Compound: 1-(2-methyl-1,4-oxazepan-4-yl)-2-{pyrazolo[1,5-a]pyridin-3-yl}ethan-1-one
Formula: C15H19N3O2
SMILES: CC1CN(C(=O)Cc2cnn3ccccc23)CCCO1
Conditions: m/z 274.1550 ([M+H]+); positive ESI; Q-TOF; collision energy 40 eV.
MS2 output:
strong (>30%): 131.061
medium (5-30%): 159.056 132.045 104.050
weak (<5%): 116.108 78.034
